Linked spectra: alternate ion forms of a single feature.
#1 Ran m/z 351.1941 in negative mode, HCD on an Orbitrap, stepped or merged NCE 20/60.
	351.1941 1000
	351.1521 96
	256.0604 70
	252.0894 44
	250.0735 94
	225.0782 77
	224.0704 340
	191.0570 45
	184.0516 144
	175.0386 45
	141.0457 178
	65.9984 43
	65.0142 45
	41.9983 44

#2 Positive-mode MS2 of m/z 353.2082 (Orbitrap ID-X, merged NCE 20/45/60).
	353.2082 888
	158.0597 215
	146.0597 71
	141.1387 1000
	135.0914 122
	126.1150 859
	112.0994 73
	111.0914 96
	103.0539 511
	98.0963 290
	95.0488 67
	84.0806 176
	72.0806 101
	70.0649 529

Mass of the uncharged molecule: 352.2014 from 351.1941 as [M-H]-, 352.2009 from 353.2082 as [M+H]+.
Neutral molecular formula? C19H24N6O
Assigned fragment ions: from the [M+H]+ precursor, 141.1387 C8H17N2+; 126.1150 C7H14N2+; 98.0963 C6H12N+; 84.0806 C5H10N+; 70.0649 C4H8N+
Enter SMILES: n1c(CN2CCN(CC)C(C)C2)[nH]c(=O)c2cnn(-c3ccccc3)c12
